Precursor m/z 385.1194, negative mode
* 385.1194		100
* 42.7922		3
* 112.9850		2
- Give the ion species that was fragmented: [M-H]-
- What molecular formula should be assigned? C23H18N2O4
- What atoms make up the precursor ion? C23H17N2O4-
- Instrument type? Orbitrap ID-X
- CE: NCE 20
